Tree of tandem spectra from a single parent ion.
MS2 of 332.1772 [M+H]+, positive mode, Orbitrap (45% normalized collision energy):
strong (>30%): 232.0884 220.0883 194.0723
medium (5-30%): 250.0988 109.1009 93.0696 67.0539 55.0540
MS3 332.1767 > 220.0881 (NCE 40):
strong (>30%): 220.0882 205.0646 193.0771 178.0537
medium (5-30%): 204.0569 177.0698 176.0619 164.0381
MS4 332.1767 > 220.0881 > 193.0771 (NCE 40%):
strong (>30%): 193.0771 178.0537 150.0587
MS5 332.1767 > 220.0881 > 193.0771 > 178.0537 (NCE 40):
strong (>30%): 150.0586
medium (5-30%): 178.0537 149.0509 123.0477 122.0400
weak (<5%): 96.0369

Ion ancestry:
C18H23FN3O2+ -(C7H12O)-> C11H11FN3O+ -(CHN)-> C10H10FN2O+ -(CH3)-> C9H7FN2O+
{"formula": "C18H22FN3O2", "smiles": "COc1ccc2c(NC3CCOC4(CCCC4)C3)ncnc2c1F", "name": "8-fluoro-7-methoxy-N-{6-oxaspiro[4.5]decan-9-yl}quinazolin-4-amine"}
